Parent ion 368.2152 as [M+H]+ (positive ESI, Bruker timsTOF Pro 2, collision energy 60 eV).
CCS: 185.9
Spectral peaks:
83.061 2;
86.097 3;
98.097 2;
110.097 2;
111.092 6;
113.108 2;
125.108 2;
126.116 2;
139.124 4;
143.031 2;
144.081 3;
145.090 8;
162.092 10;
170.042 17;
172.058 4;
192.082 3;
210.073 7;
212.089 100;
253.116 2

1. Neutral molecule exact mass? 367.2071
2. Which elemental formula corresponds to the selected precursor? C19H28F2N3O2+
3. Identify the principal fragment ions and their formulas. 212.089 C11H12F2NO+, 210.073 C11H10F2NO+, 172.058 C8H8F2NO+, 170.042 C8H6F2NO+, 111.092 C6H11N2+
4. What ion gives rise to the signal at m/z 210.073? C11H10F2NO+
5. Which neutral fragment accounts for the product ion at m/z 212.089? C8H16N2O
6. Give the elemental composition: C19H27F2N3O2
7. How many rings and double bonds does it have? 7
8. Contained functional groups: lactam; tertiary amine; benzene ring; piperazine
9. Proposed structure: CC(C)N1CCN(C2CCCN(c3ccc(OC(F)F)cc3)C2=O)CC1
